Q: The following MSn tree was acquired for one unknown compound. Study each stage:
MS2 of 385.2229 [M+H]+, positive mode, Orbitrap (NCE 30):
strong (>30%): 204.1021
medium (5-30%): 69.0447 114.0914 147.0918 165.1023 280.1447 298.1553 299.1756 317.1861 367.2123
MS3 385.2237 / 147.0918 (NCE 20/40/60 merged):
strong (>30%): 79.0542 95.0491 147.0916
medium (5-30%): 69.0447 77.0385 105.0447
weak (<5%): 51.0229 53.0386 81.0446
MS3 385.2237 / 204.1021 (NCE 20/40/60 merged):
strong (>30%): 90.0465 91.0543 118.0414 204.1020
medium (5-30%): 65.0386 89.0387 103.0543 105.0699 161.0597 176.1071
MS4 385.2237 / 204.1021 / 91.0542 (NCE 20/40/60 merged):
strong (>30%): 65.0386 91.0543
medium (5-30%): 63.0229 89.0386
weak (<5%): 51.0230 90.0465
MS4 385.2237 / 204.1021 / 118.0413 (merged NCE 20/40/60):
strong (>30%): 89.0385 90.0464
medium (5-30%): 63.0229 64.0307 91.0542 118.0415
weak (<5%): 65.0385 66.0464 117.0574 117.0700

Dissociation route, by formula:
C21H29N4O3+, minus C12H18N2O3 gives C9H11N2+
C21H29N4O3+, minus C9H15N3O gives C12H14NO2+, minus C5H7NO2 gives C7H7+
C21H29N4O3+, minus C9H15N3O gives C12H14NO2+, minus C4H8NO gives C8H6O+
Molecular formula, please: C21H28N4O3. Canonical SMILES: O=C(c1ccc(CNC2CC(Cn3cccn3)CC2O)cc1)N1CCOCC1.
